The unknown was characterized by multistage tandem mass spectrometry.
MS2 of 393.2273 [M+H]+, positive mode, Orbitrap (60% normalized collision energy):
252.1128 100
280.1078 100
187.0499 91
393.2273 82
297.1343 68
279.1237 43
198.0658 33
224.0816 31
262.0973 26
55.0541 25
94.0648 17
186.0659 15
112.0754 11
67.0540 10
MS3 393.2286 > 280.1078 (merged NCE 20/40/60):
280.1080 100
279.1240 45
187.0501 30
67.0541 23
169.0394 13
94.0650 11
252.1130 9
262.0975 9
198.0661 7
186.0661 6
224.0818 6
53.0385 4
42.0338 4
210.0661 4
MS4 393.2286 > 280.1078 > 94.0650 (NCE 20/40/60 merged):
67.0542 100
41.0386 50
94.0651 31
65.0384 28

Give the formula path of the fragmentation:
C23H29N4O2+ -(C7H15N)-> C16H14N3O2+ -(C10H6N2O2)-> C6H8N+
Which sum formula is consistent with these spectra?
C23H28N4O2
Structure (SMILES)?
O=C(NC1CCCCCC1)C1CCCN(c2ncnc3c2oc2ccccc23)C1
